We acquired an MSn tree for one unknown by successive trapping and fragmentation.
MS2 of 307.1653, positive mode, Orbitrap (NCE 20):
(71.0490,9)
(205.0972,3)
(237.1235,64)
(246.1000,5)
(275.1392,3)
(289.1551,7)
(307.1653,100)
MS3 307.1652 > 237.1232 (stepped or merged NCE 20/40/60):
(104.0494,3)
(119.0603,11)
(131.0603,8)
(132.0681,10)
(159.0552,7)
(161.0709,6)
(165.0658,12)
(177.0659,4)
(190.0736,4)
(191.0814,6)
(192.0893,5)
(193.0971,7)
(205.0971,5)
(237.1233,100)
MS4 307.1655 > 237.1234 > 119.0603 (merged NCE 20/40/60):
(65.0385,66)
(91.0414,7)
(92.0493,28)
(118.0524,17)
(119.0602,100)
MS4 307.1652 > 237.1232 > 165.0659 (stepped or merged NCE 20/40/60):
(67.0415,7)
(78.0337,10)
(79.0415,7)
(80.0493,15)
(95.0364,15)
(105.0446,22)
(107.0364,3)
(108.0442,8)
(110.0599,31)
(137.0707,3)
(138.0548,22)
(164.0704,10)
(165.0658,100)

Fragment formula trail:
C16H23N2O4+ -(C4H6O)-> C12H17N2O3+ -(C5H10O3)-> C7H7N2+
C16H23N2O4+ -(C4H6O)-> C12H17N2O3+ -(C4H8O)-> C8H9N2O2+
Which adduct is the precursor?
[M+H]+
What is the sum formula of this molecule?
C16H22N2O4
Structure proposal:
CCCC(=O)Nc1cc(C(=O)OC)ccc1N1CCOCC1
